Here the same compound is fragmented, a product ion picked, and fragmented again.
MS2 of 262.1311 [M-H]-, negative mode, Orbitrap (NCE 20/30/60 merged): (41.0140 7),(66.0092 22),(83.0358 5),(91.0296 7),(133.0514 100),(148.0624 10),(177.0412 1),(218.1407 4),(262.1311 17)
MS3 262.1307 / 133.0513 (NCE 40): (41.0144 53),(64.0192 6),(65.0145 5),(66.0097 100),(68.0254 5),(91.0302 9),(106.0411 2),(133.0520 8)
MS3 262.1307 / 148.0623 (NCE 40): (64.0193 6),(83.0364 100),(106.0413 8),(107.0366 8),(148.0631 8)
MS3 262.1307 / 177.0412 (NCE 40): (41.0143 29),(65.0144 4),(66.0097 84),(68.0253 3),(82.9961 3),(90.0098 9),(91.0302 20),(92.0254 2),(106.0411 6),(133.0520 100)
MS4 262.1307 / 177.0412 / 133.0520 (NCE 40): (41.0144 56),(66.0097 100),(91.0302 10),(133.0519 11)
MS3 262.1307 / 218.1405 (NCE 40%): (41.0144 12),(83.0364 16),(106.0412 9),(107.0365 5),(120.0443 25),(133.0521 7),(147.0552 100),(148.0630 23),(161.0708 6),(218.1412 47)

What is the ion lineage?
C12H16N5O2-, minus C6H11NO2 gives C6H5N4-
C12H16N5O2-, minus C6H10O2 gives C6H6N5-
C12H16N5O2-, minus C5H11N gives C7H5N4O2-, minus CO2 gives C6H5N4-
C12H16N5O2-, minus CO2 gives C11H16N5-
Elemental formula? C12H17N5O2. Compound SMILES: CCCCC(Nc1cc(C)nc2ncnn12)C(=O)O.
